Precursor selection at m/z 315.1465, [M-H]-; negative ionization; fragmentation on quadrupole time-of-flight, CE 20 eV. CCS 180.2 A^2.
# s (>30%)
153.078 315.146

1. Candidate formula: C16H20N4O3
2. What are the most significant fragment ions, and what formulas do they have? 153.078 C6H9N4O-
3. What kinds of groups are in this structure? amide; methoxy; benzene ring
4. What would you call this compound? 2-(2-methoxy-5-methylphenyl)-N-[(2R,3S)-2-(1H-1,2,4-triazol-5-yl)oxolan-3-yl]acetamide
5. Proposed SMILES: COc1ccc(C)cc1CC(=O)NC1CCOC1c1ncn[nH]1
